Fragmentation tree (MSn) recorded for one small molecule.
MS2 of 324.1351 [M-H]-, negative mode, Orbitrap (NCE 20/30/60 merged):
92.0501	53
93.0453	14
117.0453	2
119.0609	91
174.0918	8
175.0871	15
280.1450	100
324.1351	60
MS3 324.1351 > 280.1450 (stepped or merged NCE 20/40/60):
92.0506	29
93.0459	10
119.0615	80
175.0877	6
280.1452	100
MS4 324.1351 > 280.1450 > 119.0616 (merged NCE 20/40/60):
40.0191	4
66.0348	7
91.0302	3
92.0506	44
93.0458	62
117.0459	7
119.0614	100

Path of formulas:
C18H18N3O3- -(CO2)-> C17H18N3O- -(C10H11NO)-> C7H7N2-
Question: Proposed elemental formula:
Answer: C18H19N3O3
Question: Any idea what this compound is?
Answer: 6-[3-(phenylcarbamoyl)piperidin-1-yl]pyridine-2-carboxylic acid
Question: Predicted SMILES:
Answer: O=C(O)c1cccc(N2CCCC(C(=O)Nc3ccccc3)C2)n1
